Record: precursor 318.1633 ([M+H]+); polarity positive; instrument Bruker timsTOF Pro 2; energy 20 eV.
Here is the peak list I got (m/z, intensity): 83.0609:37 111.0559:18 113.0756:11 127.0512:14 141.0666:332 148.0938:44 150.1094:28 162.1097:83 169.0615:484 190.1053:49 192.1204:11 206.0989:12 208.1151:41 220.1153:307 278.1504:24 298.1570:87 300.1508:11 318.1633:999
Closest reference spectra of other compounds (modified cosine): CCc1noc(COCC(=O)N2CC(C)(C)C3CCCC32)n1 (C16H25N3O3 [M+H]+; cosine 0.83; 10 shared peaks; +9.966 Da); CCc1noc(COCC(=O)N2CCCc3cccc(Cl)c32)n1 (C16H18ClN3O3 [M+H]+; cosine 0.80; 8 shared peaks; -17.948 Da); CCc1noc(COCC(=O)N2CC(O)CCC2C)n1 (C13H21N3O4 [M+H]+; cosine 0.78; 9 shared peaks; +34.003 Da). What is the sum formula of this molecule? C14H21F2N3O3. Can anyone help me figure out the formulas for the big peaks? 298.1570 C14H21FN3O3+; 220.1153 C10H16F2NO2+; 208.1151 C9H16F2NO2+; 190.1053 C9H14F2NO+; 169.0615 C7H9N2O3+; 162.1097 C8H14F2N+; 148.0938 C7H12F2N+; 83.0609 C4H7N2+. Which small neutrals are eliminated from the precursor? FH (hydrogen fluoride) to 298.1570. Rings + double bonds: 5. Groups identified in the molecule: amide, piperidine. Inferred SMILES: CCc1noc(COCC(=O)N2CC(C)C(F)(F)C(C)C2)n1. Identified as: 1-(4,4-difluoro-3,5-dimethylpiperidin-1-yl)-2-[(3-ethyl-1,2,4-oxadiazol-5-yl)methoxy]ethan-1-one.
